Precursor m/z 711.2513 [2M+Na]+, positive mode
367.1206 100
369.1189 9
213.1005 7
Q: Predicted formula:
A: C17H20N4O2S
Q: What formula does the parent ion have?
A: C34H40N8NaO4S2+
Q: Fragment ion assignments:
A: 213.1005 C11H14N2NaO+
Q: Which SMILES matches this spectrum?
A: c1(N2CCCC2=O)cccc(CNC(=O)c2c(C)nsc2NC)c1
Q: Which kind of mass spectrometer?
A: Bruker timsTOF Pro 2
Q: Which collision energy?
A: stepped 20/40/60 eV
Q: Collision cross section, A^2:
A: 247.7
